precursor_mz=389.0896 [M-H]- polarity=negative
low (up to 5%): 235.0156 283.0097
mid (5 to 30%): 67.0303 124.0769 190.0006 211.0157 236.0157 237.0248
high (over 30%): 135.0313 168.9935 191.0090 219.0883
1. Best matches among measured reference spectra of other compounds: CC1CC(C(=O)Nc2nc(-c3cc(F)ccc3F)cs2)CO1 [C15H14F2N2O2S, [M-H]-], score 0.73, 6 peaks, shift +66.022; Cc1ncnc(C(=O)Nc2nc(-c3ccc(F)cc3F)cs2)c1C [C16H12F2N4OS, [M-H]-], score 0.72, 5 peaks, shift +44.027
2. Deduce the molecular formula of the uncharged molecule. C18H16F2N4O2S
3. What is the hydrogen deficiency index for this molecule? 12
4. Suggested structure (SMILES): O=C(Nc1nc(-c2c(F)cccc2F)cs1)c1ccn(C2CCOCC2)n1
5. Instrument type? Bruker timsTOF Pro 2
6. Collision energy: 60 eV
7. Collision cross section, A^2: 191.8
